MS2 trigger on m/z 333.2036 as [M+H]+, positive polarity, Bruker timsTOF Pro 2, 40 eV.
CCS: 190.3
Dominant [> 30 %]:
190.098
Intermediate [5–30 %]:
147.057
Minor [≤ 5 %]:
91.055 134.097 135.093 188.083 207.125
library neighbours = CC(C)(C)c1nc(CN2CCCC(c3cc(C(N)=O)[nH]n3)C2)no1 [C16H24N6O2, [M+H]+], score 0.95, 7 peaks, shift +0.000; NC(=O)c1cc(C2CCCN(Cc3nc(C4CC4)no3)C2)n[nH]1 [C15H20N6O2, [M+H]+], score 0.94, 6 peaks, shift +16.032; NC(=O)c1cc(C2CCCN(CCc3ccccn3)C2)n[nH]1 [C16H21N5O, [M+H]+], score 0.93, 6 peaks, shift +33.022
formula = C16H24N6O2
precursor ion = C16H25N6O2+
fragments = 207.125 C10H15N4O+; 190.098 C10H12N3O+; 147.057 C8H7N2O+; 135.093 C8H11N2+
rdbe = 8
smiles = CCCCc1nc(CN2CCCC(c3cc(C(N)=O)[nH]n3)C2)no1
name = 3-{1-[(5-butyl-1,2,4-oxadiazol-3-yl)methyl]piperidin-3-yl}-1H-pyrazole-5-carboxamide
